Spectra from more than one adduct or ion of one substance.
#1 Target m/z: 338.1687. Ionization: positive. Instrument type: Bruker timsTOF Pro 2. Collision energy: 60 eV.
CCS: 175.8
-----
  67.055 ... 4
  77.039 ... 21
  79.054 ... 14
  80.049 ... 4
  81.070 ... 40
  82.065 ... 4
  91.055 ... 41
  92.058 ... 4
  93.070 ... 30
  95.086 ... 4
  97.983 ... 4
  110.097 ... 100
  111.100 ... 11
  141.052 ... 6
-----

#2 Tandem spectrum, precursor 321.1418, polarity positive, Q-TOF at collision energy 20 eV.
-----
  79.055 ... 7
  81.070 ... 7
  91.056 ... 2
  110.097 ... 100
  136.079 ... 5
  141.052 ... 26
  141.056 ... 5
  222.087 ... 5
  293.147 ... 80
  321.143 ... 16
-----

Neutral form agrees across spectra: 337.1614 from 338.1687 as [M+H]+, 337.1611 from 321.1418 as [M+H-NH3]+.
FORMULA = C17H21F2N3O2
FRAGMENTS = from the [M+H-NH3]+ precursor, 293.147 C16H19F2N2O+, 141.052 C8H7F2+, 110.097 C7H12N+, 81.070 C6H9+
SMILES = NC(=O)C12CCCC1CN(C(=O)NC(c1ccccc1)C(F)F)C2
